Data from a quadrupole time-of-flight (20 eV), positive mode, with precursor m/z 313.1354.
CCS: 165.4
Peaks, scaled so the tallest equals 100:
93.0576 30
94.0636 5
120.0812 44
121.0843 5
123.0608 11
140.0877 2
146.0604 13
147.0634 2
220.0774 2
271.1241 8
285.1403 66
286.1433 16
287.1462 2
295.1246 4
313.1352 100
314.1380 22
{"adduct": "[M+H]+", "neutral_mass": "312.1274", "candidate_formulas": "C18H17FN2O2 (+2.3 ppm), C17H22ClFO2 (-3.6 ppm), C13H23F2O4P (-6.7 ppm); 38 CHNOPSFCl formulas within 10 ppm", "formula": "C18H17FN2O2", "precursor_ion": "C18H18FN2O2+", "groups": "imide, aniline nitrogen, benzene ring, aryl fluoride", "smiles": "O=C1CC(Nc2ccccc2)C(=O)N1CCc1ccccc1F"}
